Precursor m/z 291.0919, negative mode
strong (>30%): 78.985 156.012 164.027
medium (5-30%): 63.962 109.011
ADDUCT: [M-H]-
CANDIDATE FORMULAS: C13H16N4O2S (-0.8 ppm), C13H22ClO3P (-1.1 ppm), C21H12N2 (-3.0 ppm), C8H16F4N4OS (+3.7 ppm); 21 CHNOPSFCl formulas within 5 ppm
FORMULA: C13H16N4O2S
SMILES: CCc1cc(NCc2ccc(S(C)(=O)=O)nc2)ncn1
INSTRUMENT: Orbitrap ID-X
COLLISION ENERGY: NCE 45%
